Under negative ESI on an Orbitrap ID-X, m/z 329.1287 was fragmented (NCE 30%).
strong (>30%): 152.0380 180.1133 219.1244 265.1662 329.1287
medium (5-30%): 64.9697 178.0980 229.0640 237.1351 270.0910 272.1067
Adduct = [M-H]-
Formula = C13H22N4O4S
Smiles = CCOCCNS(=O)(=O)c1cccc(N(C)CC(=O)NC)n1
